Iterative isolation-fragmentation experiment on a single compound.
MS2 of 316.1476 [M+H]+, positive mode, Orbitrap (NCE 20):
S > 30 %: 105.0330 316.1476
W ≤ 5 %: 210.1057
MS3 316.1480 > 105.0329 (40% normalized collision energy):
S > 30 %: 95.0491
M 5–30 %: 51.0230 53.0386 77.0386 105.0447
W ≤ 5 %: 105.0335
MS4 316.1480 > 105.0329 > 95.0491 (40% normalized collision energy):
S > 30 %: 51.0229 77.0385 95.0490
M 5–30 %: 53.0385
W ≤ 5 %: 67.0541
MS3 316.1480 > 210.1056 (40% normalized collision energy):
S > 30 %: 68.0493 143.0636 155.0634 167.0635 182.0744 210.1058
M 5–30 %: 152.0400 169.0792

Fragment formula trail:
C17H22N3OS+ -(C10H17N3S)-> C7H5O+
C17H22N3OS+ -(C7H6O)-> C10H16N3S+
Question: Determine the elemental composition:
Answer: C17H21N3OS
Question: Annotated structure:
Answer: C1CN(C(=O)c2ccccc2)CCN1c1ncc(C(C)C)s1
